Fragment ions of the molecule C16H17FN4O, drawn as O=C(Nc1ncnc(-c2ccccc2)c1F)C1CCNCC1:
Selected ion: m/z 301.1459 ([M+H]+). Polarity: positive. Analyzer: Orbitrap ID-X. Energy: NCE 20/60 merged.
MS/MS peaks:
dominant: 301.1459
intermediate: 69.0697 / 175.0665 / 190.0773 / 202.0774
minor: 67.0540 / 82.0649 / 112.0755 / 228.0931 / 236.1182 / 256.1242
